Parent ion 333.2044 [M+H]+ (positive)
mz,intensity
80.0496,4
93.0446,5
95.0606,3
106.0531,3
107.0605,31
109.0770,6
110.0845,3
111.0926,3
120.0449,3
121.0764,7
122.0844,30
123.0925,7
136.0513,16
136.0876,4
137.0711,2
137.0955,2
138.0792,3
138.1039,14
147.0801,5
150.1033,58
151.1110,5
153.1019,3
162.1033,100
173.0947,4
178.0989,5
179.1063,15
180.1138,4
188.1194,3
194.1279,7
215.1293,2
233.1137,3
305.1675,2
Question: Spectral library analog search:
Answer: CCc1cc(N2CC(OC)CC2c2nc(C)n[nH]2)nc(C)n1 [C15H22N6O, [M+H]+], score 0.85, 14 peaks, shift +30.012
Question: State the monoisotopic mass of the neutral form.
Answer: 332.1961
Question: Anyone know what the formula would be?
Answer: C16H24N6O2
Question: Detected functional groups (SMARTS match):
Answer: methoxy, pyrrolidine, pyrimidine
Question: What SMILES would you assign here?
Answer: CCc1cc(N2CC(OC)CC2c2n[nH]c(=O)n2CC)nc(C)n1
Question: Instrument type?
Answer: Bruker timsTOF Pro 2
Question: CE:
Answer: 60 eV
Question: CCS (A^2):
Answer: 182.0
